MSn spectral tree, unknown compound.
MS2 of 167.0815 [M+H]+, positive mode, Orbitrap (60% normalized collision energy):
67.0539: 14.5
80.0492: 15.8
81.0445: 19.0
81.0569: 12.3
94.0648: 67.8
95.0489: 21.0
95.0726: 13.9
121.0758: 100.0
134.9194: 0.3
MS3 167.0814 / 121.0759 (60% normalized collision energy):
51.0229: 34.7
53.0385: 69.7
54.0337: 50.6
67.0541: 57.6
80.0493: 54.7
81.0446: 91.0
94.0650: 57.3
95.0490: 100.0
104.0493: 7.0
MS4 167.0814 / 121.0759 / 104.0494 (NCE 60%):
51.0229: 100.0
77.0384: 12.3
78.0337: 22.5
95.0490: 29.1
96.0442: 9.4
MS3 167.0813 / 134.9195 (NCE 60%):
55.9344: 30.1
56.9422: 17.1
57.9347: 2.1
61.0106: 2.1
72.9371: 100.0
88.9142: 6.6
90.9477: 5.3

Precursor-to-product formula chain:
C8H11N2O2+, minus CH2O2 gives C7H9N2+, minus H3N gives C7H6N+
Anyone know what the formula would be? C8H10N2O2. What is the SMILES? O=C(O)C1CCCc2[nH]ncc21.
